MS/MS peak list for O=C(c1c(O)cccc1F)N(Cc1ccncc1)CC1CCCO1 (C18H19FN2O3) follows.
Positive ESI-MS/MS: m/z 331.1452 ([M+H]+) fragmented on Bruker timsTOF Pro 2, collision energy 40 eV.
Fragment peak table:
>30%	80.0497; 108.0684; 193.1340
5-30%	70.0655; 107.0609; 114.0918; 121.0766; 192.1265
<5%	83.0497; 94.0652; 164.1073; 176.1079
CCS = 179.1
